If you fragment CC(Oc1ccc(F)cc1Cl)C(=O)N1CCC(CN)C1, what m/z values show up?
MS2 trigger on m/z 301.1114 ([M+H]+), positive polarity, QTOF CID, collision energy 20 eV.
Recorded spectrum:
# +++, over 30%
156.1267 [C8H16N2O+] / 301.1125 [C14H19ClFN2O2+]
# ++, 5 to 30%
83.0740 [C5H9N+]
# +, up to 5%
101.1086 [C5H13N2+] / 126.0924 [C7H12NO+] / 127.1240 [C7H15N2+] / 139.0997 [C8H13NO+] / 155.1187 [C8H15N2O+] / 283.1009 [C14H17ClFN2O+]
